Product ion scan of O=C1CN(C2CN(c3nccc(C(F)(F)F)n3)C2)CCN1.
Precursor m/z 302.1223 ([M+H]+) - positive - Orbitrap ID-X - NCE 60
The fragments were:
m/z:85.076, rel_int:1000, assignment:C4H9N2+
m/z:111.091, rel_int:553, assignment:C6H11N2+
m/z:165.027, rel_int:450
m/z:56.049, rel_int:398, assignment:C3H6N+
m/z:202.059, rel_int:287, assignment:C8H7F3N3+
m/z:190.059, rel_int:259, assignment:C7H7F3N3+
m/z:176.043, rel_int:238, assignment:C6H5F3N3+
m/z:97.076, rel_int:197, assignment:C5H9N2+
